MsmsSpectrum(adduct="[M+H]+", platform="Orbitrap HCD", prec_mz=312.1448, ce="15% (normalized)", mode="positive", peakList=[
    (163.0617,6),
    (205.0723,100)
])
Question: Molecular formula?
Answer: C16H17N5O2
Question: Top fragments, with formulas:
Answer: 205.0723 C9H9N4O2+, 163.0617 C7H7N4O+
Question: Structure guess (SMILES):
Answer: Cc1ccc(NC(=O)CCc2c(C)nc3nc[nH]n3c2=O)cc1
